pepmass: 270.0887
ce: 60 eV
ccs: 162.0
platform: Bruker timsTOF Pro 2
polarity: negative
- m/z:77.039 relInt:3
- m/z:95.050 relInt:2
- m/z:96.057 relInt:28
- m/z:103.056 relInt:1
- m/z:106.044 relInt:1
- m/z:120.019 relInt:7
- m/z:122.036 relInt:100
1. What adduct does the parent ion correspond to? [M-H]-
2. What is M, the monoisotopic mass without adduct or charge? 271.0957
3. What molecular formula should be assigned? C14H13N3O3
4. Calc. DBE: 10
5. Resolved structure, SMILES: Cc1cc(NC(=O)C2Cc3ccccc3C(=O)O2)[nH]n1
6. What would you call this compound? N-(3-methyl-1H-pyrazol-5-yl)-1-oxo-3,4-dihydro-1H-2-benzopyran-3-carboxamide
